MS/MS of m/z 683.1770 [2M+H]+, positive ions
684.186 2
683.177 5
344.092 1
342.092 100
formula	C14H16FN3O4S
instrument	Bruker timsTOF Pro 2
collision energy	20 eV
ccs	237.5
